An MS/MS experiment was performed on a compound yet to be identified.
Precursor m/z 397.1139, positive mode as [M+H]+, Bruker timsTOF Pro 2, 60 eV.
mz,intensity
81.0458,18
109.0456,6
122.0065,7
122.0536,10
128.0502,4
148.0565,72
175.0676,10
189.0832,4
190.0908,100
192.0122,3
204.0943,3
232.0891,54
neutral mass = 396.1056
precursor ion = C20H18FN4O2S+
formula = C20H17FN4O2S
smiles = Cc1oc(-c2cccs2)nc1C(=O)NCc1ccc(-n2ccnc2C)c(F)c1
